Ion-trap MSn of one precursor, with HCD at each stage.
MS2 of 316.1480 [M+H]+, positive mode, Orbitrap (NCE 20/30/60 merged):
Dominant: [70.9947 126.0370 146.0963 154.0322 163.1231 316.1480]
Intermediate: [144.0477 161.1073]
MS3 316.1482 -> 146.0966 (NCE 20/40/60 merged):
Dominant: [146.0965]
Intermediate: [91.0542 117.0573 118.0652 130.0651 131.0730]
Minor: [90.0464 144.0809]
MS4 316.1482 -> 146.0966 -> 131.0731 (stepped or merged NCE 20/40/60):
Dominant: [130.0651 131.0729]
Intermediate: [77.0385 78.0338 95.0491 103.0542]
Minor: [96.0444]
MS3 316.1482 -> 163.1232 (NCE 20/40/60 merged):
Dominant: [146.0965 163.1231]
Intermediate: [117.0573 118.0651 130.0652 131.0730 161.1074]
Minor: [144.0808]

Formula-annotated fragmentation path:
C17H22N3OS+ -(C7H10N2OS)-> C10H12N+ -(CH3)-> C9H9N+
C17H22N3OS+ -(C7H7NOS)-> C10H15N2+
Based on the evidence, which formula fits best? C17H21N3OS. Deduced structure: c1ccnc(C2CCN(C(=O)Cc3csc(CC)n3)CC2)c1.
